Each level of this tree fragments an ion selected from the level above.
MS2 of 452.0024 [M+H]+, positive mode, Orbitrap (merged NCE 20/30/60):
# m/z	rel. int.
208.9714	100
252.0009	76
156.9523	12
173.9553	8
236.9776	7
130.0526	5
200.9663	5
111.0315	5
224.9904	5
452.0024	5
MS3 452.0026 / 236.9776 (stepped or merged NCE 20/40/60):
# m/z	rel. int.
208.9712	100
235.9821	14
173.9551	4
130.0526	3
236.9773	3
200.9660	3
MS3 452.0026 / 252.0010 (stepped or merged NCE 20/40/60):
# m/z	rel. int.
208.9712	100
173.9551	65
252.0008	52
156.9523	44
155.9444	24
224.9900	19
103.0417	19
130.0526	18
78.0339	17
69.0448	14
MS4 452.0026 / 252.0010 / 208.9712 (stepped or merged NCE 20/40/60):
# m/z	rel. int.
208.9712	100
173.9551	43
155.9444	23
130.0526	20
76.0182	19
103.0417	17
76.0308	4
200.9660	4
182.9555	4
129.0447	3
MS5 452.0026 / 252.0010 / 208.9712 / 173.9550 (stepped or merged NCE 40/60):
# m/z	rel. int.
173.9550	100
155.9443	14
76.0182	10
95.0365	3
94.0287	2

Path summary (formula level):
C16H15BrN5O4S+, minus C8H9NO4S gives C8H6BrN4+
1. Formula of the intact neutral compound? C16H14BrN5O4S
2. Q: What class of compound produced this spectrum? Benzenoids > Benzene and substituted derivatives > Benzenesulfonamides
3. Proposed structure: Cc1ccc([N+](=O)[O-])cc1S(=O)(=O)N(C)N=Cc1cnc2ccc(Br)cn12
4. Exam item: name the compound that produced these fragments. PIK-75
